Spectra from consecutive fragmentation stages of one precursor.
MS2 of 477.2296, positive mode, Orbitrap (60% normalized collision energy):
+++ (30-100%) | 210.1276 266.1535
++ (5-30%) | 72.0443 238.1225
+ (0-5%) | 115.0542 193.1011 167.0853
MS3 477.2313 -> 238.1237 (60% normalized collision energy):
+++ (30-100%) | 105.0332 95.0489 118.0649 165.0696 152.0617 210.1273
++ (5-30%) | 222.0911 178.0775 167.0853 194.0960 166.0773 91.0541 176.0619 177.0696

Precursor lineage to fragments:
C29H34ClN2O2+ -(C13H18ClNO)-> C16H16NO+
Q: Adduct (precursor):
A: [M+H]+
Q: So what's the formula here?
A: C29H33ClN2O2
Q: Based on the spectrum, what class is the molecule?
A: Benzenoids > Benzene and substituted derivatives > Diphenylmethanes
Q: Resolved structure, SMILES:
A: CN(C)C(=O)C(CCN1CCC(O)(c2ccc(Cl)cc2)CC1)(c1ccccc1)c1ccccc1
Q: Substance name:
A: loperamide
